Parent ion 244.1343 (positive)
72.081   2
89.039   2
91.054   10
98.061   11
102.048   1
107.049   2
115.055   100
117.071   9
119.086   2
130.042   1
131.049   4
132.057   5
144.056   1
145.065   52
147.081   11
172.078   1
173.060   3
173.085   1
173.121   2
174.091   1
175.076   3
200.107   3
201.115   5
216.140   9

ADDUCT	[M+H-NH3]+
FORMULA	C15H20N2O2
NEUTRAL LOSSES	CO (carbon monoxide) to 216.140
DIAGNOSTIC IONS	91.054 = benzyl/tropylium
GROUPS	amide; methoxy; primary amine; benzene ring; pyrrolidine
SMILES	COc1cccc2c1CCC2(N)C(=O)N1CCCC1
INSTRUMENT	Bruker timsTOF Pro 2
COLLISION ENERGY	40 eV
